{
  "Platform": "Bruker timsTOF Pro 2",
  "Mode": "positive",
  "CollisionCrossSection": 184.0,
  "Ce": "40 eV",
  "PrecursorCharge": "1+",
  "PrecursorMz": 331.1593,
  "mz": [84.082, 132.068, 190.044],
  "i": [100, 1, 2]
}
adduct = [M+H]+
formula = C17H22N4OS
fragments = 84.082 C5H10N+
smiles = c1ccc(-n2c(CN3CCCC3)nnc2SC2CCOC2)cc1
